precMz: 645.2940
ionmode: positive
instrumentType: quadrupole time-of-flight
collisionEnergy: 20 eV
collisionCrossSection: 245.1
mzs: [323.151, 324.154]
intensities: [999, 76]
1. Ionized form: [2M+H]+
2. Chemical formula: C18H18N4O2
